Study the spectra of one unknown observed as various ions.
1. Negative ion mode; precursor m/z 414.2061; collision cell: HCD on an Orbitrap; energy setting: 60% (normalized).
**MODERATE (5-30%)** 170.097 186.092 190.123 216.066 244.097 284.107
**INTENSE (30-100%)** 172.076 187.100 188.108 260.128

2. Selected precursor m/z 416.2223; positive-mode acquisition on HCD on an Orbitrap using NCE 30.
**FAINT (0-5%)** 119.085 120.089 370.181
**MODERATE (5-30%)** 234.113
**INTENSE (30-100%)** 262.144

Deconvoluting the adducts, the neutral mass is 415.2134 from 414.2061 as [M-H]-, 415.2150 from 416.2223 as [M+H]+.
FORMULA	C27H29NO3
FRAGMENTS	from the [M+H]+ precursor, 262.144 C15H20NO3+; 234.113 C13H16NO3+
NAME	ITD-1
SMILES	CCOC(=O)C1=C(C)NC2=C(C(=O)CC(C)(C)C2)C1c1ccc(-c2ccccc2)cc1
